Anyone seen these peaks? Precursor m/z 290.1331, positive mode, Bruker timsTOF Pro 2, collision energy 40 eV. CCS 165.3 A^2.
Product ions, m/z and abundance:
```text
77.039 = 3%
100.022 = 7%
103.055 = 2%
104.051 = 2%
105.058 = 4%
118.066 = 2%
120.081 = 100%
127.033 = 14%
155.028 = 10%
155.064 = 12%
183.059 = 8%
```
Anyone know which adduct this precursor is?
[M+H]+
Note: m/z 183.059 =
C8H11N2OS+
Predicted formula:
C15H19N3OS
How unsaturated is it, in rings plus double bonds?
8
Enter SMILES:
CCN(C(=O)CN(C)c1ccccc1)c1nc(C)cs1
